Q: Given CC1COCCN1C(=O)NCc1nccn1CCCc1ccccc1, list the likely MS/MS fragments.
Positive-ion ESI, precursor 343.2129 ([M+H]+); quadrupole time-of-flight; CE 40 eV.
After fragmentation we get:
over 30%	199.1239 242.1293
5 to 30%	81.0460 91.0554 95.0614 171.0923
up to 5%	124.0514 170.0856
